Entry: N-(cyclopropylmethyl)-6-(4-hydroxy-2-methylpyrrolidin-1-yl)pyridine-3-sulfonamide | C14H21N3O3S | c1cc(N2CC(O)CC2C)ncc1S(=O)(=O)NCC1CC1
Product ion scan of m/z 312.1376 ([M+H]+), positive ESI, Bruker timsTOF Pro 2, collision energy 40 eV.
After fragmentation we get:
mz,Abund (%),assignment
312.1388,8,C14H22N3O3S+
294.1286,30,C14H20N3O2S+
270.0913,32,C11H16N3O3S+
258.0915,13,C10H16N3O3S+
252.0808,10,C11H14N3O2S+
240.0807,100,C10H14N3O2S+
216.0442,79,C7H10N3O3S+
198.0340,18,C7H8N3O2S+
186.0339,32,
177.1031,10,C10H13N2O+
174.0340,19,
160.1001,37,C10H12N2+
157.0074,12,C5H5N2O2S+
153.0665,10,
136.0638,18,C7H8N2O+
CCS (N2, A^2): 179.9
